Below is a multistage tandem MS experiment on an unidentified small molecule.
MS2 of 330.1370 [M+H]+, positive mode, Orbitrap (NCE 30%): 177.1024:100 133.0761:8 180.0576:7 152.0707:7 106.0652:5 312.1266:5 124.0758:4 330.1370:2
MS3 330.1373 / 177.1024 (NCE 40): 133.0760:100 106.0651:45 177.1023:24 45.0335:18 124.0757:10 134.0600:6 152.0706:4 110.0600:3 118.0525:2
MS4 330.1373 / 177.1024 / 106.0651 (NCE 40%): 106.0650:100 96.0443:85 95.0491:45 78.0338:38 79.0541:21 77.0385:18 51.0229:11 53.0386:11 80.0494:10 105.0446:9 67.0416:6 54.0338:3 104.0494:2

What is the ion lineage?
C18H21ClN3O+, minus C8H8ClN gives C10H13N2O+, minus C3H5NO gives C7H8N+
Question: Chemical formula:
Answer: C18H20ClN3O
Question: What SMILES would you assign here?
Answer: CCc1cccnc1C(=O)N1CCNCC1c1cccc(Cl)c1
